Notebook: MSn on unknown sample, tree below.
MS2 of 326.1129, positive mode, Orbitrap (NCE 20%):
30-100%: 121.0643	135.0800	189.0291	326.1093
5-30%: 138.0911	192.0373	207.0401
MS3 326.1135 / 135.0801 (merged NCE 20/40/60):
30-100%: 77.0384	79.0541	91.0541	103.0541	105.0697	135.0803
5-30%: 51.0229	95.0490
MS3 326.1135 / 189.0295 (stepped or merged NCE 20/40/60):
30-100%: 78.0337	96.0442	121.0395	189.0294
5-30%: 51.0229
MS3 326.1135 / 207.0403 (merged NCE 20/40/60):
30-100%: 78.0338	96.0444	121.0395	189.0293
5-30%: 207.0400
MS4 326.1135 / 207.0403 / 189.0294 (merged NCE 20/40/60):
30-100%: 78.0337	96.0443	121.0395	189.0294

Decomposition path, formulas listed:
C17H16N3O4+, minus C8H11NO gives C9H5N2O3+
{"adduct": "[M+H]+", "formula": "C17H15N3O4", "smiles": "COc1ccccc1CNC(=O)c1c(O)nc2ccccn2c1=O"}
